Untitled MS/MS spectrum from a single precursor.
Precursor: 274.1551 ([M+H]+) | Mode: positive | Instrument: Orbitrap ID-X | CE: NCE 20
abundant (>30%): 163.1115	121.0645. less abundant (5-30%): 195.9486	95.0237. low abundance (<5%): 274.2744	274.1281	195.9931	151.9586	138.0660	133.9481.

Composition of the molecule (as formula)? C15H19N3O2. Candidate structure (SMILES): CC(C)Oc1ccc(C(C)NC(=O)c2cn[nH]c2)cc1.
